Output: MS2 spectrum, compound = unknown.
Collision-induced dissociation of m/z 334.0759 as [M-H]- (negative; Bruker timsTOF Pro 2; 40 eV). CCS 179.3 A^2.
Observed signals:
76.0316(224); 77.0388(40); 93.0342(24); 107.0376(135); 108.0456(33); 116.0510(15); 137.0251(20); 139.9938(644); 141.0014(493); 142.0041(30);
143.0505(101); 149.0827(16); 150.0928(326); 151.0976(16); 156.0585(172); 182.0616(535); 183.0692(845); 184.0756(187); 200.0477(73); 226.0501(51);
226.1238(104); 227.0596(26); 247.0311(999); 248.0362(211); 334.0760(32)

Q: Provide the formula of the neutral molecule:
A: C16H17NO5S
Q: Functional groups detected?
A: carboxylic acid, aniline nitrogen, sulfonamide, benzene ring
Q: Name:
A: 4-[(3-propoxyphenyl)sulfamoyl]benzoic acid
Q: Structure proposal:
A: CCCOc1cccc(NS(=O)(=O)c2ccc(C(=O)O)cc2)c1
